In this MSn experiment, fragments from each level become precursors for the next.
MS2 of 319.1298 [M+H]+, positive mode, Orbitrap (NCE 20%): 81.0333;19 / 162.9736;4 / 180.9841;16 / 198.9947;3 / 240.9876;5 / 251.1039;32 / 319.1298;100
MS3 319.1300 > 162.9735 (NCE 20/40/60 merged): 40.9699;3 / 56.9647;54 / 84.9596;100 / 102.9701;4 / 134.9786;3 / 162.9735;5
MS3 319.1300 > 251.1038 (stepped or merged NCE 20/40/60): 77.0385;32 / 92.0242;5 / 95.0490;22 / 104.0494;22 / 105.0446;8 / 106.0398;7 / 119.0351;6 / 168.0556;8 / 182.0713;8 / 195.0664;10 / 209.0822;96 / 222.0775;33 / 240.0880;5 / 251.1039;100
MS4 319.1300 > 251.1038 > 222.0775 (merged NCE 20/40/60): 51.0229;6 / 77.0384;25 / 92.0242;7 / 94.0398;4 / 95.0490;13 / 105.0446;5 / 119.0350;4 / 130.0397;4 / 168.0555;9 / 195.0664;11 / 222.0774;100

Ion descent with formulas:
C17H15N6O+ -(C4H4O)-> C13H11N6+ -(CH3N)-> C12H8N5+
formula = C17H14N6O
smiles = c1ccc(Nc2nc(NCc3ccco3)nc3nccnc23)cc1
